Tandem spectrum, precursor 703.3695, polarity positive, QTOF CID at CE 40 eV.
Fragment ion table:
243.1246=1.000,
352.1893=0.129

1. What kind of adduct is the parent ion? [2M+H]+
2. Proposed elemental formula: C18H21N7O
3. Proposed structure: Cn1cnc2cc(C(=O)N3CCCC3Cn3cc(C4CC4)nn3)cnc21
